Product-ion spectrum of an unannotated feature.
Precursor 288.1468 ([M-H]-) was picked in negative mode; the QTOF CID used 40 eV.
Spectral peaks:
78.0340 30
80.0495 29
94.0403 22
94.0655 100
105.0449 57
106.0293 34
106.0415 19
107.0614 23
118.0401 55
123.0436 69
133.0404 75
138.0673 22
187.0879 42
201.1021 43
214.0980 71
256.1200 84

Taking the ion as [M-H]-, the neutral mass is 288.1468 + 1.0073 = 289.1541 Da.
Only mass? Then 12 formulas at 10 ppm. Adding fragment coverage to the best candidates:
C14H19N5O2 +0.7 ppm, 100%
C11H20FN5O3 -3.3 ppm, 72%
C9H20ClN9 +3.7 ppm, 82%
C12H24N3O3P -5.0 ppm, 63%
C12H18F3N5 +9.2 ppm, 78%
m/z 256.1200 unexplained by C9H20ClN9; explained by C14H19N5O2 as C13H14N5O-.
Result: C14H19N5O2 explains the most MS/MS signal at +0.7 ppm, RDBE 8.
Peak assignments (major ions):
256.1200 C13H14N5O-, loss of methanol (CH4O)
201.1021 C12H13N2O-, loss of C2H5N3O
187.0879 C11H11N2O-, loss of C3H7N3O
133.0404 C7H5N2O-, loss of C7H13N3O
118.0401 C6H4N3-, loss of C8H14N2O2
105.0449 C6H5N2-, loss of C8H13N3O2
94.0655 C6H8N-, loss of C8H10N4O2
What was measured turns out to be COC1CN(C(=O)c2c(C)ccn2C)CC1c1c[nH]nn1, i.e. C14H19N5O2.
Stereochemistry: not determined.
